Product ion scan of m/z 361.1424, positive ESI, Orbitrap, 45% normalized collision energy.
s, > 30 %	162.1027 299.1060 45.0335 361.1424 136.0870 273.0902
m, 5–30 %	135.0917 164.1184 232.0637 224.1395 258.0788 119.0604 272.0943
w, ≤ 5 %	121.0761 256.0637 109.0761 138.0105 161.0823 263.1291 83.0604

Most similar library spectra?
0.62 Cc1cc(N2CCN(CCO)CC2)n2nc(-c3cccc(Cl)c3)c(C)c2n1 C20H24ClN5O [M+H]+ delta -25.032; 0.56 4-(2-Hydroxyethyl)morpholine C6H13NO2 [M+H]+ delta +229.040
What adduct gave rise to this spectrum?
[M+H]+
Possible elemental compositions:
C18H21ClN4O2 (-0.5 ppm), C14H30FO3PS2 (-1.9 ppm), C19H16N6O2 (+4.6 ppm); 44 CHNOPSFCl formulas within 5 ppm
Neutral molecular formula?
C18H21ClN4O2
Interpreted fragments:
299.1060 C16H16ClN4+, 273.0902 C14H14ClN4+, 45.0335 C2H5O+
Chemical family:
Organoheterocyclic compounds > Azoles > Pyrazoles
Connectivity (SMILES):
Cc1cc(NCCOCCO)n2nc(-c3ccc(Cl)cc3)c(C)c2n1
